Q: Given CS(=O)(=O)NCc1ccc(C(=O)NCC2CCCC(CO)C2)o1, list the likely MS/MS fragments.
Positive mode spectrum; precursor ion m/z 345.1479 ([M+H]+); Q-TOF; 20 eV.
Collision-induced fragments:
- (345.1484,100)
- (250.1442,86)
- (327.1381,73)
- (202.0177,44)
- (231.0440,42)
- (219.0442,29)
- (109.1013,22)
- (126.1295,3)
- (238.1428,3)
- (126.0555,2)
- (122.0229,2)
